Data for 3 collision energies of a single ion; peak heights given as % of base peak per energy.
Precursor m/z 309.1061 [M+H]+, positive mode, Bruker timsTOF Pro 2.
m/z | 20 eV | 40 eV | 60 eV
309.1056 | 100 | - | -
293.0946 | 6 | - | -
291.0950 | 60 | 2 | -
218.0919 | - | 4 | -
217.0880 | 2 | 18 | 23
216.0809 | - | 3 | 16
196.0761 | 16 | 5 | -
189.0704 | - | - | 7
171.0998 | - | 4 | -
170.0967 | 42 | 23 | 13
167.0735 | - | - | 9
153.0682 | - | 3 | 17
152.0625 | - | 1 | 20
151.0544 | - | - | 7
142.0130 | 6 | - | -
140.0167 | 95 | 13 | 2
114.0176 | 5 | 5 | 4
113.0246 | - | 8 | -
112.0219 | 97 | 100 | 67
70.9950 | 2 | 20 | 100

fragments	291.0950 C18H15N2S+; 196.0761 C13H10NO+; 170.0967 C12H12N+; 153.0682 C12H9+; 152.0625 C12H8+; 140.0167 C6H6NOS+; 112.0219 C5H6NS+
formula	C18H16N2OS
smiles	Cc1nc(CC(=O)Nc2ccccc2-c2ccccc2)cs1
